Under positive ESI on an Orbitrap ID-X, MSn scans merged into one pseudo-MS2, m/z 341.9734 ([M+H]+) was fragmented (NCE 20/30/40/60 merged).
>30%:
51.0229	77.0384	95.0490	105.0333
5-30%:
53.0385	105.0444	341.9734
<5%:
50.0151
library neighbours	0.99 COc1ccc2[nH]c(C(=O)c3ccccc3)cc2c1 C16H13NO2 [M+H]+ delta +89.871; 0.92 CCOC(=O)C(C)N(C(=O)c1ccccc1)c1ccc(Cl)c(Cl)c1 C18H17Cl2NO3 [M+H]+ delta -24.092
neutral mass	340.9661
formula	C11H8IN3O2
fragments	105.0333 C7H5O+, 77.0384 C6H5+
diagnostic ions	105.0333 = benzoyl, 77.0384 = phenyl
smiles	O=C(Nc1[nH]c(=O)ncc1I)c1ccccc1
